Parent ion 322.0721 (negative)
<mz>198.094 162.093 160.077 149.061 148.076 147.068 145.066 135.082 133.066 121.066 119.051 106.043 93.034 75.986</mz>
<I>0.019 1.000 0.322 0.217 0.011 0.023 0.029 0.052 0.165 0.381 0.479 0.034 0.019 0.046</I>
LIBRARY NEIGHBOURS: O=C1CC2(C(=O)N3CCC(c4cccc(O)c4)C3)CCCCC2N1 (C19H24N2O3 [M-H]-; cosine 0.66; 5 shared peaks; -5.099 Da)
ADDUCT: [M-H]-
FORMULA: C13H16F3NO3S
FRAGMENTS: 162.093 C10H12NO-; 160.077 C10H10NO-; 135.082 C9H11O-; 133.066 C9H9O-; 121.066 C8H9O-; 119.051 C8H7O-; 106.043 C7H6O-; 75.986 CH2NOS-
SMILES: O=S(=O)(CCC(F)(F)F)NCC1Oc2ccccc2C1C
INSTRUMENT: Bruker timsTOF Pro 2
COLLISION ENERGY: 40 eV
CCS: 169.4
